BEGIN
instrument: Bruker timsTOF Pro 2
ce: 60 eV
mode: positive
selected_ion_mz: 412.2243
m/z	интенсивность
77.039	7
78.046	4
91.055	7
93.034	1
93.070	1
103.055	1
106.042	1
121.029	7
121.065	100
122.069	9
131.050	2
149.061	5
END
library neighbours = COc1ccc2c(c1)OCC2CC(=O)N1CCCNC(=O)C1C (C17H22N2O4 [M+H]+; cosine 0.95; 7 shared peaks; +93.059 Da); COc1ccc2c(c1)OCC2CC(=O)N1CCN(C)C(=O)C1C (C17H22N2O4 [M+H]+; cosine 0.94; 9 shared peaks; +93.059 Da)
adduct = [M+H]+
formula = C23H29N3O4
fragments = 149.061 C9H9O2+, 121.065 C8H9O+, 121.029 C7H5O2+, 91.055 C7H7+, 78.046 C6H6+, 77.039 C6H5+
diagnostic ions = 121.065 = methoxybenzyl; 91.055 = benzyl/tropylium; 77.039 = phenyl
smiles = CCOc1ccccc1C(=O)NCC(=O)N1CCN(Cc2ccc(OC)cc2)CC1
